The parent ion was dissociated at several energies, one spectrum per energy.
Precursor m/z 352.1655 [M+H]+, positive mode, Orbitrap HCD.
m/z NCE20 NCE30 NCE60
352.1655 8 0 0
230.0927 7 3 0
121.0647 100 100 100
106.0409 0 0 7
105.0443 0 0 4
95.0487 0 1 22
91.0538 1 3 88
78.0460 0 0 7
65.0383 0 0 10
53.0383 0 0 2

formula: C20H21N3O3
smiles: C1CC1c1cc(C(=O)N(C)Cc2cccc(OC)c2)c2c(C)noc2n1
